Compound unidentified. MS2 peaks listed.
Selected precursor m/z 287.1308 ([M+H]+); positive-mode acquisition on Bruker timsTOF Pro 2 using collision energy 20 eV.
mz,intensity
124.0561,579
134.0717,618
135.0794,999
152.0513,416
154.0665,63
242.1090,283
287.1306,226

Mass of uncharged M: 286.1230. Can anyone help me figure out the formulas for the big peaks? 242.1090 C14H13FN3+, 154.0665 C8H9FNO+, 152.0513 C8H7FNO+, 134.0717 C7H8N3+, 124.0561 C7H7FN+. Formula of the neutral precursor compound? C15H15FN4O. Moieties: amide, tertiary amine, benzene ring, pyrimidine, aryl fluoride. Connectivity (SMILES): NC(=O)C(c1ccc(F)cc1)N1CCc2cncnc2C1.
